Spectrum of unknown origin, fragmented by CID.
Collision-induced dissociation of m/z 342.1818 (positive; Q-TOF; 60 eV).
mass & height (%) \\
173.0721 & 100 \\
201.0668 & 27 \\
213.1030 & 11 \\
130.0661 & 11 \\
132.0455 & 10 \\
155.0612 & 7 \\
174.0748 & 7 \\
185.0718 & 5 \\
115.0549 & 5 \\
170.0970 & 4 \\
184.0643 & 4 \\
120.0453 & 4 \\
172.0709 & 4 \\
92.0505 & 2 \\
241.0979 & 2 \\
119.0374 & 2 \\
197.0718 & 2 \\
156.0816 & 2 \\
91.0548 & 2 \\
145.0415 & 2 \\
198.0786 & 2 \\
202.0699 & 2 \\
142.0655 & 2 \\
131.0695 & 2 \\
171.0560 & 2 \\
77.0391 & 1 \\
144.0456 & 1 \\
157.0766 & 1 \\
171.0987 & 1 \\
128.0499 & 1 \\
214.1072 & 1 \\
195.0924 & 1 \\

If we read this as [M+H]+, the neutral should be 342.1818 - 1.0073 = 341.1745 Da.
Got 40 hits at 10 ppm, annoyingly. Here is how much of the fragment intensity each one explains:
C12H23N9OS -0.3 ppm, 81%
C19H23N3O3 +1.7 ppm, 94%
C9H21F2N9O3 +2.9 ppm, 79%
C12H20FN9O2 +6.2 ppm, 80%
C15H19N9O +9.6 ppm, 95%
On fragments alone C19H23N3O3 and C15H19N9O are a draw. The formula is C19H23N3O3 (+1.7 ppm, RDBE 10).
Sub-formulas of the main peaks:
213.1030 C13H13N2O+, loss of C6H11NO2
201.0668 C11H9N2O2+, loss of C8H15NO
185.0718 C11H9N2O+, loss of C8H15NO2
173.0721 C10H9N2O+, loss of C9H15NO2
155.0612 C10H7N2+, loss of C9H17NO3
Bond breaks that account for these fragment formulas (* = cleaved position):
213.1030 *CCc1nc2ccccc2c(=O)n1C1CC1
201.0668 *C(=O)CCc1nc2ccccc2c(=O)n1*
185.0718 *c1nc2ccccc2c(=O)n1C1CC1
173.0721 *CCc1nc2ccccc2c(=O)n1*
Correct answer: CC1COCCN1C(=O)CCc1nc2ccccc2c(=O)n1C1CC1 with formula C19H23N3O3
